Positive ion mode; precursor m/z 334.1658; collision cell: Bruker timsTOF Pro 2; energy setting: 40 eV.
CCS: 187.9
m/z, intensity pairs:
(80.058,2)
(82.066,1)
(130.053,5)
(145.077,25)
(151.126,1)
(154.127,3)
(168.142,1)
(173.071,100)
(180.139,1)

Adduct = [M+H]+
Formula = C19H19N5O
Smiles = Cc1nc2cc(C(=O)NCc3nc4ccccc4n3C)ccc2n1C
